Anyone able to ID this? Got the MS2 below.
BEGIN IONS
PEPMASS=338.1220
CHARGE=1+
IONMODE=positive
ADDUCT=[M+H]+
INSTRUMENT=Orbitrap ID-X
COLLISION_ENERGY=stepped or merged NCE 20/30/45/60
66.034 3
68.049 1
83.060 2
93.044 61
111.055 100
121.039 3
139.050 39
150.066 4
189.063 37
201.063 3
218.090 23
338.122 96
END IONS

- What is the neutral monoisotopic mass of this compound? 337.1150
- Which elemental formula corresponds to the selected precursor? C15H15F3N5O+
- Exercise: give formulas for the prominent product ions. 218.090 C9H11F3N3+; 189.063 C8H8F3N2+; 93.044 C5H5N2+
- Determine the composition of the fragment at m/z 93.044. C5H5N2+
- Fragment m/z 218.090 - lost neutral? C6H4N2O
- what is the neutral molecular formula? C15H14F3N5O
- Rings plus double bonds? 10
- Moieties: amide, pyridine, pyrrolidine, pyrimidine, trifluoromethyl
- Structure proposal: Nc1cccnc1C(=O)N1CCC(c2nccc(C(F)(F)F)n2)C1
